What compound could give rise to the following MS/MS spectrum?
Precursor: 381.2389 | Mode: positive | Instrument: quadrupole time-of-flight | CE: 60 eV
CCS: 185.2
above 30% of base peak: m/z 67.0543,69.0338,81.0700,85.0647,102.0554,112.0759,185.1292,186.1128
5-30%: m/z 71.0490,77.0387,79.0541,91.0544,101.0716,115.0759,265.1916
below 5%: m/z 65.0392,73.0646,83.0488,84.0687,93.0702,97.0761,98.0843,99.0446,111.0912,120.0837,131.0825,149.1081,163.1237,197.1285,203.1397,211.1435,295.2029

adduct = [M+H]+
fragments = 186.1128 C9H16NO3+, 185.1292 C9H17N2O2+, 112.0759 C6H10NO+, 85.0647 C5H9O+, 67.0543 C5H7+
formula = C20H32N2O5
smiles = C1(C(=O)N2CCN(C(=O)COCC3CCCO3)CCC23CCOCC3)CC1
